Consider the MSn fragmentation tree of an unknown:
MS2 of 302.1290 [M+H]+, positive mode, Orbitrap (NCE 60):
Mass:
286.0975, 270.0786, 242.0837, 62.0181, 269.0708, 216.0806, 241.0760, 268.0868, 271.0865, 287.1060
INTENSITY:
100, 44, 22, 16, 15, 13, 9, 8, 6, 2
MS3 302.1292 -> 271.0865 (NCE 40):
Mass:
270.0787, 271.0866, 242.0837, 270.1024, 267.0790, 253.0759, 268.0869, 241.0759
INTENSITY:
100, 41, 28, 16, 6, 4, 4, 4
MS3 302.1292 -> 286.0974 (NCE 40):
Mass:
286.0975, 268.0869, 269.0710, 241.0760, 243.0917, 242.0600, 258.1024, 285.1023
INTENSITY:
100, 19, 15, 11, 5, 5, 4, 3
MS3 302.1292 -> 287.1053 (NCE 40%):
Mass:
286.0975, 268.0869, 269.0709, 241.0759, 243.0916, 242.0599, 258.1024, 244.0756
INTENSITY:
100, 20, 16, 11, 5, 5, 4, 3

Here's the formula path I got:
C19H16N3O+ -(CH5N)-> C18H11N2O+
C19H16N3O+ -(CH4)-> C18H12N3O+
C19H16N3O+ -(CH3)-> C18H13N3O+
Question: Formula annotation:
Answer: C19H15N3O
Question: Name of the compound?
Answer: 2-amino-6-methoxy-4,5-diphenylnicotinonitrile
Question: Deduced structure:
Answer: Nc1nc(OC)c(-c2ccccc2)c(-c2ccccc2)c1C#N
